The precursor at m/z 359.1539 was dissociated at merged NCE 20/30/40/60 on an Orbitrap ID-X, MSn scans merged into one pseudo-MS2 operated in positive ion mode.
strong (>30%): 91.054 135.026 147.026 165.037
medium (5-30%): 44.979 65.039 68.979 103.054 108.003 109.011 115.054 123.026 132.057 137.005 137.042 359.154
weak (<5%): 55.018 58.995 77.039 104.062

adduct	[M+H]+
formula	C18H22N4O2S
fragments	165.037 C9H9OS+, 147.026 C9H7S+, 137.042 C8H9S+, 137.005 C7H5OS+, 135.026 C8H7S+, 109.011 C6H5S+, 108.003 C6H4S+, 44.979 CHS+
groups	amide; thioether; benzene ring; pyrrolidine; pyrazole
smiles	S(CC)c1ccccc1C(=O)N1CCC(n2cc(NC(C)=O)cn2)C1
